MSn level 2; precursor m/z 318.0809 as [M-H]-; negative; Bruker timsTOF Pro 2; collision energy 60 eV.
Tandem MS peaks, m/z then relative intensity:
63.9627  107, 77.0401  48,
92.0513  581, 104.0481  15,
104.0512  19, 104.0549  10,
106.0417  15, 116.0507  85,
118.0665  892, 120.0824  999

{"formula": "C16H17NO4S", "smiles": "CCN(c1ccccc1)S(=O)(=O)c1cc(C(=O)O)ccc1C"}
